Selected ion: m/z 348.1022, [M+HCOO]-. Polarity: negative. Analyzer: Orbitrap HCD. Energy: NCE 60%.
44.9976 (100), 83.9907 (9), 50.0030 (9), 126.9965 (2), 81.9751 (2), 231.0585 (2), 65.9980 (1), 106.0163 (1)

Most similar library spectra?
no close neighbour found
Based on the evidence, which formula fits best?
C15H17N3O2S
Main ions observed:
83.9907 C3H2NS-; 50.0030 C3N-
Determine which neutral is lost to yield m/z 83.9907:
C13H16N2O4
DBE:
9
Name:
N2-ETHYL-N4-(2-PHENYLETHYL)-1,3-THIAZOLE-2,4-DICARBOXAMIDE
Best-matching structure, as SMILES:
CCNC(=O)c1nc(C(=O)NCCc2ccccc2)cs1
